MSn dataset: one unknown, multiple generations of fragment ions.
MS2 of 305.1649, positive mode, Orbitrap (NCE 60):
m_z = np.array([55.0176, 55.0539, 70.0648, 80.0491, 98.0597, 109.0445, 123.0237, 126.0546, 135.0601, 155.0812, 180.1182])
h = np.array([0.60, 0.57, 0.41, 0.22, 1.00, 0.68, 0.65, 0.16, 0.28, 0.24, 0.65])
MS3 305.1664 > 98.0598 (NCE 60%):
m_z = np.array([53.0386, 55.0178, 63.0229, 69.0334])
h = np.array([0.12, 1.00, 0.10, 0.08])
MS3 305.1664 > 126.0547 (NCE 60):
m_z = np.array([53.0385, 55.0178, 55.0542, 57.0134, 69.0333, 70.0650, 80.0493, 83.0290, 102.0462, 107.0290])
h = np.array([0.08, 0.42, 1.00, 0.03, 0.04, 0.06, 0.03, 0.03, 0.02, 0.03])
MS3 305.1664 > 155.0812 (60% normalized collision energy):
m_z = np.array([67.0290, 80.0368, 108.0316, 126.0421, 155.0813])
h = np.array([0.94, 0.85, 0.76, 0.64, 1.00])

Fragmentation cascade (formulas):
C17H22FN2O2+ -(C12H14FNO)-> C5H8NO+
C17H22FN2O2+ -(C11H14FN)-> C6H8NO2+
C17H22FN2O2+ -(C10H11F)-> C7H11N2O2+
Which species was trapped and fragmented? [M+H]+. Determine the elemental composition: C17H21FN2O2. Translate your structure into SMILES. O=C1CC(C(=O)N2CCC(Cc3ccc(F)cc3)C2)CCN1.
